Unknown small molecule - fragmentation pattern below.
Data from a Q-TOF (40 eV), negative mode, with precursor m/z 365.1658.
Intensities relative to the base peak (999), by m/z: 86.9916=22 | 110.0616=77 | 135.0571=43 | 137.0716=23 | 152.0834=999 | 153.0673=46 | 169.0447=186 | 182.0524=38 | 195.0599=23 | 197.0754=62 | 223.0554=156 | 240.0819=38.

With [M-H]- as the ion type, we get M = 365.1658 + 1.0073 = 366.1731.
formula_candidates=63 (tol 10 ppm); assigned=C17H26N4O3S; error=+1.4 ppm; rdbe=7
Taking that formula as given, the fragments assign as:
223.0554 C10H11N2O2S-, loss of C7H14N2O
197.0754 C9H13N2OS-, loss of C8H12N2O2
182.0524 C8H10N2OS-, loss of C9H15N2O2
169.0447 C7H9N2OS-, loss of C10H16N2O2
153.0673 C7H9N2O2-, loss of C10H16N2OS
135.0571 C7H7N2O-, loss of C10H18N2O2S
110.0616 C6H8NO-, loss of C11H17N3O2S
Observed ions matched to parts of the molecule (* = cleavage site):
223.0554 *C(=O)C(C)Sc1nc(O)cc(CCC)n1
197.0754 *C(C)Sc1nc(O)cc(CCC)n1
169.0447 *Sc1nc(O)cc(CCC)n1
135.0571 *c1nc(O)cc(CCC)n1
Best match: CCCc1cc(O)nc(SC(C)C(=O)NC(=O)NC2CCCCC2)n1 [C17H26N4O3S]
